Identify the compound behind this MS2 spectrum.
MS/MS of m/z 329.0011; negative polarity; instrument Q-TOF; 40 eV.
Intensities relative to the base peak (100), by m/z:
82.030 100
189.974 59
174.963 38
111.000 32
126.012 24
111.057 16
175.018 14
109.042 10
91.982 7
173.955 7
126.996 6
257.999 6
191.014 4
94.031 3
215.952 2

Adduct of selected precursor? [M-H]-. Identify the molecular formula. C12H11ClN2O5S. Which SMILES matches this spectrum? Cc1cc(CNS(=O)(=O)c2cc(Cl)cc(C(=O)O)c2)no1.
